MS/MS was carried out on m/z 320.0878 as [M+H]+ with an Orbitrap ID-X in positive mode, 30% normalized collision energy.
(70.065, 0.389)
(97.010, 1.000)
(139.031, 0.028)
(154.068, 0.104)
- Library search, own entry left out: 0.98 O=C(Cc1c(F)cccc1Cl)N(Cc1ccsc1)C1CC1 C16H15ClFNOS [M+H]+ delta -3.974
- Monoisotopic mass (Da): 319.0798
- Assigned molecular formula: C17H18ClNOS
- State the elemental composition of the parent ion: C17H19ClNOS+
- Label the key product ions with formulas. 154.068 C8H12NS+, 97.010 C5H5S+, 70.065 C4H8N+
- Annotated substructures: amide, benzene ring, thiophene, aryl chloride
- Deduced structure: O=C(CCc1cccc(Cl)c1)N(Cc1ccsc1)C1CC1
